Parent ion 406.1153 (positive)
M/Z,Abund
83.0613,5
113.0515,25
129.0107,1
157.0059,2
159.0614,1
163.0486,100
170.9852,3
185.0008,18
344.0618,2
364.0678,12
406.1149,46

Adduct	[M+H]+
Candidate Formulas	C17H19ClF3N3O3 (+3.3 ppm), C12H16FN7O8 (+8.8 ppm), C8H20F5N7O2S2 (+9.9 ppm); 174 CHNOPSFCl formulas within 10 ppm
Formula	C17H19ClF3N3O3
Fragments	364.0678 C14H14ClF3N3O3+, 185.0008 C8H6ClO3+, 163.0486 C6H6F3N2+, 83.0613 C4H7N2+
Smiles	COc1cc(C(=O)NC(c2cnn(C)c2)C(F)(F)F)cc(Cl)c1OC(C)C
Instrument	Bruker timsTOF Pro 2
Collision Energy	stepped 20/40/60 eV
Ccs	202.9
